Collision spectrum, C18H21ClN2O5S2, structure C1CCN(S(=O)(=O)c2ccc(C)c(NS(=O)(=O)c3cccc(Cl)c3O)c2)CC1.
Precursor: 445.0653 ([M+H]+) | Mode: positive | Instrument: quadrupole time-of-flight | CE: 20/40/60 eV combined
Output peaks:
INTENSE, over 30%	445.066 [C18H22ClN2O5S2+] / 84.081 [C5H10N+] / 255.117 [C12H19N2O2S+] / 106.066 [C7H8N+]
MODERATE, 5 to 30%	122.060 / 174.962 [C6H4ClO2S+] / 170.028 [C7H8NO2S+] / 77.039 [C6H5+] / 104.049 [C7H6N+] / 296.015 [C13H11ClNO3S+] / 86.097 [C5H12N+]
FAINT, up to 5%	190.957 [C6H4ClO3S+] / 197.084 / 94.066
CCS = 184.1
